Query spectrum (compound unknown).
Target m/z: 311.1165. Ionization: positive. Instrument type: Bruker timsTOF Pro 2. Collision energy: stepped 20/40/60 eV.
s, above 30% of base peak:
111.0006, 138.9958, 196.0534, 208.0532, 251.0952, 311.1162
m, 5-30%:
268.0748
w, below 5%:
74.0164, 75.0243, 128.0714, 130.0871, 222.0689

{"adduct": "[M+H]+", "precursor_ion": "C15H20ClN2O3+", "fragments": "268.0748 C13H15ClNO3+; 251.0952 C13H16ClN2O+; 208.0532 C11H11ClNO+; 196.0534 C10H11ClNO+; 138.9958 C7H4ClO+; 111.0006 C6H4Cl+; 75.0243 C6H3+", "formula": "C15H19ClN2O3", "rdbe": "7", "smiles": "N1(CCC(=O)O)CCCN(C(=O)c2cccc(Cl)c2)CC1"}
